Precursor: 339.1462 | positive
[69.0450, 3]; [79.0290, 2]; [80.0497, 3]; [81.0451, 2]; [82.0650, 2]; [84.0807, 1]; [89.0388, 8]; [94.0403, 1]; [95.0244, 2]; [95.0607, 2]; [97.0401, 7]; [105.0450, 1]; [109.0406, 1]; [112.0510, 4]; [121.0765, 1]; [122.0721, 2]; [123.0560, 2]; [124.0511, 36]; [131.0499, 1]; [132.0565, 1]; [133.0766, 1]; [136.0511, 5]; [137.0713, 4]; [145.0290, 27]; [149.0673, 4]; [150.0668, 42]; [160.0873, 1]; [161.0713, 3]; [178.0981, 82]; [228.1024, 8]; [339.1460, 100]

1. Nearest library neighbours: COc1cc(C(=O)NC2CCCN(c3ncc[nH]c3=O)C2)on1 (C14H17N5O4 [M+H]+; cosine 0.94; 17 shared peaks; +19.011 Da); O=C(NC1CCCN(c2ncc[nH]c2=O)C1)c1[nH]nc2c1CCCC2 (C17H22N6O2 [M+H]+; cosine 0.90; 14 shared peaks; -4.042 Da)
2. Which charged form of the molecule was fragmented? [M+H]+
3. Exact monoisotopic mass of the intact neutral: 338.1379
4. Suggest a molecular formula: C18H18N4O3
5. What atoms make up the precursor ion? C18H19N4O3+
6. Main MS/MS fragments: 228.1024 C14H14NO2+; 178.0981 C9H12N3O+; 150.0668 C7H8N3O+; 145.0290 C9H5O2+; 124.0511 C5H6N3O+
7. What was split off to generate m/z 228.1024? C4H5N3O
8. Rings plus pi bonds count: 12
9. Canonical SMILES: O=C(NC1CCCN(c2ncc[nH]c2=O)C1)c1cc2ccccc2o1
10. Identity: N-[1-(3-oxo-3,4-dihydropyrazin-2-yl)piperidin-3-yl]-1-benzofuran-2-carboxamide
11. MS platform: Bruker timsTOF Pro 2
12. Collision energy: stepped 20/40/60 eV
13. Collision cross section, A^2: 182.1
